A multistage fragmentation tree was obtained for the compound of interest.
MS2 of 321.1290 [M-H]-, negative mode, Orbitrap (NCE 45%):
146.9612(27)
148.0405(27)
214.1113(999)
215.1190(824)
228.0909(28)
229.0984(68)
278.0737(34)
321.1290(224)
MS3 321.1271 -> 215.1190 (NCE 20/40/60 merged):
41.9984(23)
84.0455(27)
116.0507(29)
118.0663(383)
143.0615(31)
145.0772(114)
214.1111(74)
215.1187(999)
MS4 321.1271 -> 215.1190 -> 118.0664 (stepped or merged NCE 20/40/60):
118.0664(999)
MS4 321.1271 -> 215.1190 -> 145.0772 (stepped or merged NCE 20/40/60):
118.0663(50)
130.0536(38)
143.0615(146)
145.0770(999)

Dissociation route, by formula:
C16H21N2O3S- -(C3H6O2S)-> C13H15N2O- -(C5H7NO)-> C8H8N-
C16H21N2O3S- -(C3H6O2S)-> C13H15N2O- -(C4H6O)-> C9H9N2-
Neutral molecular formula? C16H22N2O3S. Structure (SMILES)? CC(C)S(=O)(=O)Nc1ccc2c(c1)CN(C(=O)C1CC1)CC2.
